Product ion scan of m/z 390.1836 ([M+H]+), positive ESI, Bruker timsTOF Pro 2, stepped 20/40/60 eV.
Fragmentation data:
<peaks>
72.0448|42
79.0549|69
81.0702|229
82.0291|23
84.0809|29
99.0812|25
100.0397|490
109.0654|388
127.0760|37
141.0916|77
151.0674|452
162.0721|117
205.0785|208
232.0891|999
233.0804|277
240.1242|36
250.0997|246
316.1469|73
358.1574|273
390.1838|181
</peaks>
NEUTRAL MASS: 389.1751
FORMULA: C20H24FN3O4
FRAGMENTS: 358.1574 C19H21FN3O3+; 250.0997 C12H13FN3O2+; 232.0891 C12H11FN3O+; 205.0785 C11H10FN2O+; 151.0674 C8H8FN2+; 141.0916 C8H13O2+; 100.0397 C4H6NO2+; 81.0702 C6H9+
SMILES: O(C)C(=O)CC1(NC(=O)CCc2nc(-c3ccc(F)c(C)c3)no2)CCCC1
